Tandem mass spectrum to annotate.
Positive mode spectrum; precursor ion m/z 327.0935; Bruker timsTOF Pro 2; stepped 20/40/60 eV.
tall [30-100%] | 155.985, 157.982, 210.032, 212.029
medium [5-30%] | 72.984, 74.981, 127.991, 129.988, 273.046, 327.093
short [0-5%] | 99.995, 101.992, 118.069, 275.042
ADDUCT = [M+H]+
NEUTRAL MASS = 326.0856
PRECURSOR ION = C15H20ClN2O2S+
FRAGMENTS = 273.046 C11H14ClN2O2S+; 210.032 C10H9ClNO2+; 155.985 C6H3ClNO2+; 127.991 C5H3ClNO+; 118.069 C5H12NS+; 99.995 C4H3ClN+
FORMULA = C15H19ClN2O2S
RDBE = 7
GROUPS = amide; thioether; pyridine; aryl chloride
SMILES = O=C(c1cnc(OCC2CC2)c(Cl)c1)N1CCCSCC1
